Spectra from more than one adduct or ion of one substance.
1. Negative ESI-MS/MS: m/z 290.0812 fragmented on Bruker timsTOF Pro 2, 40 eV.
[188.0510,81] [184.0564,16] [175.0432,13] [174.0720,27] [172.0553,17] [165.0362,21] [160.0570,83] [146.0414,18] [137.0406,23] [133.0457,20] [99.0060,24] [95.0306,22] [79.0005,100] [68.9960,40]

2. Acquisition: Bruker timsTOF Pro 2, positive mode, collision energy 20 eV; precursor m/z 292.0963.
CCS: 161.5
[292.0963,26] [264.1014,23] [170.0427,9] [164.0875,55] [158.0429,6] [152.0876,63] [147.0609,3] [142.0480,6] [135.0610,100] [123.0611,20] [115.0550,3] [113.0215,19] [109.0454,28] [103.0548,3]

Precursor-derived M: 291.0885 from 290.0812 as [M-H]-, 291.0890 from 292.0963 as [M+H]+.
Formula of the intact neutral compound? C13H13F4NO2. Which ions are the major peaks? from the [M-H]- precursor, 188.0510 C11H7FNO-; 174.0720 C11H9FN-; 160.0570 C10H7FN-; 79.0005 C2HF2O-; 68.9960 CF3-. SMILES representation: O=C(COCC(F)(F)F)NC1CC1c1ccc(F)cc1. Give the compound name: N-[(1R,2S)-2-(4-fluorophenyl)cyclopropyl]-2-(2,2,2-trifluoroethoxy)acetamide.
